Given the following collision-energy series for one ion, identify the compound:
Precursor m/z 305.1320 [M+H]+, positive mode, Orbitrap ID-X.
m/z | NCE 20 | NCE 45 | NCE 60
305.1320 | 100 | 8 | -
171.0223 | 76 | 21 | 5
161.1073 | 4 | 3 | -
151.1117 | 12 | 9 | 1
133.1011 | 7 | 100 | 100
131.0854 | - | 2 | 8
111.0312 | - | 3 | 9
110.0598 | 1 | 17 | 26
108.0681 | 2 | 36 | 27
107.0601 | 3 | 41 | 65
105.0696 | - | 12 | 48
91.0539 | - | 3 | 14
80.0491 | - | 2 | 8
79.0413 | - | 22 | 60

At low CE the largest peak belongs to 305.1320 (C16H21N2O2S+); by high CE, 133.1011 (C10H13+) is largest.
FRAGMENTS: 171.0223 C6H7N2O2S+, 133.1011 C10H13+, 108.0681 C6H8N2+, 107.0601 C6H7N2+, 79.0413 C5H5N+
FORMULA: C16H20N2O2S
SMILES: Cc1cc(C)c(C)c(S(=O)(=O)NCc2ccccn2)c1C
